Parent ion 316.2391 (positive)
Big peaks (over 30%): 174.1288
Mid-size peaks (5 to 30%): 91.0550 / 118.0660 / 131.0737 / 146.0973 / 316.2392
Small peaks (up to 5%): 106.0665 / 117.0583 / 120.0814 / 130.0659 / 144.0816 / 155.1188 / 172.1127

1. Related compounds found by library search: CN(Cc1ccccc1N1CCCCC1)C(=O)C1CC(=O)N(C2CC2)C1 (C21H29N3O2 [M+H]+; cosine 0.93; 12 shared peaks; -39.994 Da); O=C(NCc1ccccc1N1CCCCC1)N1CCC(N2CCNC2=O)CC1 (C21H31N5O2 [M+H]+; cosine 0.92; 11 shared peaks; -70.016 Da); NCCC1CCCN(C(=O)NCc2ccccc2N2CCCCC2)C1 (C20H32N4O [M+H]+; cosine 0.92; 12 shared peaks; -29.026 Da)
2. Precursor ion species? [M+H]+
3. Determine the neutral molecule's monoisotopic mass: 315.2311
4. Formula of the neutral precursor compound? C19H29N3O
5. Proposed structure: CN(Cc1ccccc1N1CCCCC1)C(=O)NC1CCCC1
6. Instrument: Bruker timsTOF Pro 2
7. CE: stepped 20/40/60 eV
8. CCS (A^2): 177.8
